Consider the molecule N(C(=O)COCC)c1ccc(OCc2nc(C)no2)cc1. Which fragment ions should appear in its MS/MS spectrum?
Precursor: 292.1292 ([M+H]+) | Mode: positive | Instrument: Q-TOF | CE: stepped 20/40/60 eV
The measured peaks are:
#1 107.050 ... 58
#2 108.047 ... 45
#3 109.052 ... 39
#4 120.045 ... 51
#5 151.063 ... 48
#6 195.090 ... 46
#7 218.093 ... 100
#8 292.129 ... 47
Collision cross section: 173.6
